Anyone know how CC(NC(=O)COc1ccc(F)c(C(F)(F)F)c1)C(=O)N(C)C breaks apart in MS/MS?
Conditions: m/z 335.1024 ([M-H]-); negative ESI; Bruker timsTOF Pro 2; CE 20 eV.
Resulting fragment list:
335.102 ... 16;
305.092 ... 5;
277.097 ... 56;
246.055 ... 8;
232.039 ... 3;
204.044 ... 14;
179.013 ... 100
CCS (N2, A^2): 171.3
